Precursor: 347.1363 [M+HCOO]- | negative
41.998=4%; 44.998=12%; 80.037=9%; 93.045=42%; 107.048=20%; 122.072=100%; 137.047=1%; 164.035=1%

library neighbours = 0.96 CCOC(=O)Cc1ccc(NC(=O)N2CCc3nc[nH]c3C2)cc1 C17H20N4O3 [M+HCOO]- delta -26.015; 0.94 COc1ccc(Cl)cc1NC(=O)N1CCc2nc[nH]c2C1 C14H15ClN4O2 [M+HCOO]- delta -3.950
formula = C15H18N4O3
precursor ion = C16H19N4O5-
name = N-(3,4-DIMETHOXYPHENYL)-1H,4H,5H,6H,7H-IMIDAZO[4,5-C]PYRIDINE-5-CARBOXAMIDE
smiles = COc1ccc(NC(=O)N2CCc3nc[nH]c3C2)cc1OC
instrument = Orbitrap ID-X
collision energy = NCE 60
